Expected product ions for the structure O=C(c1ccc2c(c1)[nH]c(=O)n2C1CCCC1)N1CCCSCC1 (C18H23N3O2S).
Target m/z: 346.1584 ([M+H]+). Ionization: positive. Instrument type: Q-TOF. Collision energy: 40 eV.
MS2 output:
161.035:1.00 C8H5N2O2+
229.097:0.24 C13H13N2O2+
133.040:0.09 C7H5N2O+
Ion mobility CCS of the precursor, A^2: 189.2
